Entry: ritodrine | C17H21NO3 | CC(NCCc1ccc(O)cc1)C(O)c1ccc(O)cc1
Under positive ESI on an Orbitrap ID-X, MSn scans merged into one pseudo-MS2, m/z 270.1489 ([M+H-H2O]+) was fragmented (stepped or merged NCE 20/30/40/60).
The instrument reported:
51.023 182 "C4H3+"
65.038 75 "C5H5+"
77.038 308 "C6H5+"
79.054 104 "C6H7+"
91.054 245 "C7H7+"
93.070 256 "C7H9+"
95.049 407 "C6H7O+"
103.054 337 "C8H7+"
105.070 365 "C8H9+"
107.049 92 "C7H7O+"
121.065 999 "C8H9O+"
133.065 157 "C9H9O+"
150.091 746 "C9H12NO+"
270.149 625 "C17H20NO2+"
